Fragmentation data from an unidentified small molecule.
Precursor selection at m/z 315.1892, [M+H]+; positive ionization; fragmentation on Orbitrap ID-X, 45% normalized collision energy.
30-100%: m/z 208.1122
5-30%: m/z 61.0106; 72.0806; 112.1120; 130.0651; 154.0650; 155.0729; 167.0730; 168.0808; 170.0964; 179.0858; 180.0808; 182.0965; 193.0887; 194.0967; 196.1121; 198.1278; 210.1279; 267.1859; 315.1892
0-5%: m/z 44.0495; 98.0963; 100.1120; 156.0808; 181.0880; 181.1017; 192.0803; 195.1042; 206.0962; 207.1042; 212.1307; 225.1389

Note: [M+H]+ assumed; M = 315.1892 - 1.0073 = 314.1819 Da.
Candidates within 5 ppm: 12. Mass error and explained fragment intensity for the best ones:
C19H26N2S +0.8 ppm, 98%
C9H24F2N8S +2.1 ppm, 76%
C16H27FN2OS -2.8 ppm, 14%
Top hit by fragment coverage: C19H26N2S [+0.8 ppm, RDBE 8]
Main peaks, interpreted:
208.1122 C15H14N+, loss of C4H13NS
180.0808 C13H10N+, loss of C6H17NS
167.0730 C12H9N+, loss of C7H18NS
154.0650 C11H8N+, loss of C8H19NS
72.0806 C4H10N+, loss of C15H17NS
The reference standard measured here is pergolide, C19H26N2S, CCCN1CC(CSC)CC2c3cccc4[nH]cc(c34)CC21.
